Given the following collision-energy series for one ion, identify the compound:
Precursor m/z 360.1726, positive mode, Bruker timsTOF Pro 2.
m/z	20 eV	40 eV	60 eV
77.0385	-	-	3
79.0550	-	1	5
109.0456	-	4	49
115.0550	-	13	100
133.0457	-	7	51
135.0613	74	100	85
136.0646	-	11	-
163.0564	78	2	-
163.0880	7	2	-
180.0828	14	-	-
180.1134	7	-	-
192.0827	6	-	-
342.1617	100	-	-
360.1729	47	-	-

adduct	[M+H]+
fragments	342.1617 C19H21FN3O2+; 180.0828 C10H11FNO+; 163.0564 C10H8FO+; 135.0613 C9H8F+; 133.0457 C9H6F+; 109.0456 C7H6F+
formula	C19H22FN3O3
smiles	c1(C2CC(O)C(CNC(=O)C3(c4ccccc4F)CC3)C2)nc(C)no1
